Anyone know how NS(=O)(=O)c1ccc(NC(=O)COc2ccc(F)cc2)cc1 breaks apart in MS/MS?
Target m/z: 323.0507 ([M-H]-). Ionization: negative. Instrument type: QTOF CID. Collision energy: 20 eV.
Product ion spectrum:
big peaks | 172.0073 265.0452 323.0507 [C14H12FN2O4S-]
mid-size peaks | 111.0248 [C6H4FO-] 171.0231 [C6H7N2O2S-] 181.0078 [C7H5N2O2S-]
small peaks | 77.9649 [NO2S-] 132.0452 [C8H6NO-] 211.0181 [C8H7N2O3S-]
Collision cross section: 175.9
